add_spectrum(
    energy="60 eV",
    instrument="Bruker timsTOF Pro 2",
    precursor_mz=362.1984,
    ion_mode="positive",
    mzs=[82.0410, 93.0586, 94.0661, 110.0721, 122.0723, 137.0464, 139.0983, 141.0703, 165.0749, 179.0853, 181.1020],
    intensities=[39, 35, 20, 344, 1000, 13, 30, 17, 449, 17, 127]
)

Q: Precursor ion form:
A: [M+H]+
Q: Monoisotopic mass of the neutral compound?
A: 361.1903
Q: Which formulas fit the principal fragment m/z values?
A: 181.1020 C14H13+; 122.0723 C6H8N3+; 110.0721 C5H8N3+
Q: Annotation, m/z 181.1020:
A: C14H13+
Q: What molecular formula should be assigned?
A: C21H23N5O
Q: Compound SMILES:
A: Cc1cccc(-c2cccc(CNC(=O)NCc3nnc4n3CCC4)c2)c1
Q: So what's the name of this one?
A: 1-({3'-methyl-[1,1'-biphenyl]-3-yl}methyl)-3-({5H,6H,7H-pyrrolo[2,1-c][1,2,4]triazol-3-yl}methyl)urea
